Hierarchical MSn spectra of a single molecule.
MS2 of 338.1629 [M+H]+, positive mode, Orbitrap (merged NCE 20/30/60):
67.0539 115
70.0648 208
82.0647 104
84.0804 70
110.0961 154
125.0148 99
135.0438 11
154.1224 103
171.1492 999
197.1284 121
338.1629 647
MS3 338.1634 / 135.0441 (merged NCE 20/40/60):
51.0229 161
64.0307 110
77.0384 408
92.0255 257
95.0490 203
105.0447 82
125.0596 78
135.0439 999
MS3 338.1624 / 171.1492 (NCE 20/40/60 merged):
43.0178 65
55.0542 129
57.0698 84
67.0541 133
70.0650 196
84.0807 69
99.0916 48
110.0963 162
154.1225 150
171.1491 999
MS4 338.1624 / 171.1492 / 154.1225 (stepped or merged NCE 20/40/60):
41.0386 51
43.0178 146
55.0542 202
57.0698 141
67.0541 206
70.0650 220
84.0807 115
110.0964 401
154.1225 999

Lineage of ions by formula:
C17H25ClN3O2+, minus C8H6ClNO gives C9H19N2O+, minus H3N gives C9H16NO+
1. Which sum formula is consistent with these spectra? C17H24ClN3O2
2. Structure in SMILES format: O1CCC(N2CCC(NC(=O)NCc3ccc(Cl)cc3)C2)CC1
3. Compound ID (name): 1-[(4-Chlorophenyl)methyl]-3-[1-(oxan-4-yl)pyrrolidin-3-yl]urea
